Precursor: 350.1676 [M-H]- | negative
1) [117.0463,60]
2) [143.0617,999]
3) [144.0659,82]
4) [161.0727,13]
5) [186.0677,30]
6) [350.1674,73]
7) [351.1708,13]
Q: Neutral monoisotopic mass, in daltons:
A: 351.1747
Q: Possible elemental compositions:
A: C21H22FN3O (+0.5 ppm), C15H24F3N3O3 (-6.0 ppm), C17H28ClF2NO2 (-7.9 ppm); 41 CHNOPSFCl formulas within 10 ppm
Q: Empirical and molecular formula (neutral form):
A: C21H22FN3O
Q: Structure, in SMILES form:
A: c1cccc2[nH]c(C(C)NC(=O)C3(c4ccc(F)cc4)CCCC3)nc12
Q: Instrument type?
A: Bruker timsTOF Pro 2
Q: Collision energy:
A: 40 eV
Q: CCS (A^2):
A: 188.7
